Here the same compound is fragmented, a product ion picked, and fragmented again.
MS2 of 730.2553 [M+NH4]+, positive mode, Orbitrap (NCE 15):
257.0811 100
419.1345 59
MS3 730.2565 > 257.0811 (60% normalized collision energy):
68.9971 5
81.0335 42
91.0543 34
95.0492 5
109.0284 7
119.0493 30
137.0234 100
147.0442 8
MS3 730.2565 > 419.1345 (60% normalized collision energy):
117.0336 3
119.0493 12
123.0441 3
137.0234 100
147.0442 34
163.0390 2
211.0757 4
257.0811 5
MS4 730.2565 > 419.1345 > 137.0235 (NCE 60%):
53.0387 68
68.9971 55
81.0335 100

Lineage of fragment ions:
C32H44NO18+ -(C17H31NO14)-> C15H13O4+
C32H44NO18+ -(C11H21NO9)-> C21H23O9+ -(C14H18O6)-> C7H5O3+
{"formula": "C32H40O18", "class": "Flavonoids / Flavonoid glycosides", "name": "Glucoquiritin apioside", "smiles": "O=C1CC(c2ccc(OC3OC(CO)C(O)C(O)C3OC3OCC(O)(CO)C3O)cc2)Oc2cc(OC3OC(CO)C(O)C(O)C3O)ccc21", "reported_from": "Glycyrrhiza uralensis, Glycyrrhiza inflata"}
